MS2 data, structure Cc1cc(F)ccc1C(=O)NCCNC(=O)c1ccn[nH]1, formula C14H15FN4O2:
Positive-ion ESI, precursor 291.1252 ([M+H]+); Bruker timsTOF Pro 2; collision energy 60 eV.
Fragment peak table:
**dominant** 109.0450 [C7H6F+]; 83.0291
**intermediate** 137.0402 [C8H6FO+]
**minor** 95.0239 [C4H3N2O+]; 94.0399 [C4H4N3+]; 89.0387 [C7H5+]
CCS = 166.7
